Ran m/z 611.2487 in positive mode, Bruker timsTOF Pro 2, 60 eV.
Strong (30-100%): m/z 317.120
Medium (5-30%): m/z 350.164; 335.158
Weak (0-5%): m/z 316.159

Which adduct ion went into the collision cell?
[2M+Na]+
Composition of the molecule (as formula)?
C14H16F2N4O
Rings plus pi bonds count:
8
Structure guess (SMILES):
CCN(C(=O)c1cc(C(F)F)n(C)n1)c1ncccc1C
